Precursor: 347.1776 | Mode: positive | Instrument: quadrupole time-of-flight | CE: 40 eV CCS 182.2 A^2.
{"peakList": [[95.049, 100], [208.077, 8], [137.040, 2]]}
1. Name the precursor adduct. [M+H]+
2. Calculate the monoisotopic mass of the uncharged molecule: 346.1693
3. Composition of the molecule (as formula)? C19H23FN2O3
4. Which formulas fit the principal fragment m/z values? 208.077 C11H11FNO2+; 95.049 C6H7O+
5. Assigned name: N-[2-(dimethylamino)ethyl]-5-fluoro-N-[(5-methylfuran-2-yl)methyl]-2,3-dihydro-1-benzofuran-2-carboxamide
6. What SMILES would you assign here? Cc1ccc(CN(CCN(C)C)C(=O)C2Cc3cc(F)ccc3O2)o1
